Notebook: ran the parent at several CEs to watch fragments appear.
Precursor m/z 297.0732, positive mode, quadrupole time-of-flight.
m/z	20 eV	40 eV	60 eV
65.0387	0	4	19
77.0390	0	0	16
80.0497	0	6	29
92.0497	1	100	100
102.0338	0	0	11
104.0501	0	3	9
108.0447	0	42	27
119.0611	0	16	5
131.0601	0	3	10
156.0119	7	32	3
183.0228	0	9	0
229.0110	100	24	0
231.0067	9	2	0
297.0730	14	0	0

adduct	[M+H]+
fragments	229.0110 C8H9N2O2S2+; 156.0119 C6H6NO2S+; 119.0611 C7H7N2+; 102.0338 C7H4N+; 77.0390 C6H5+
formula	C13H16N2O2S2
smiles	O=S1(=O)NC(CSC2CCCC2)=Nc2ccccc21
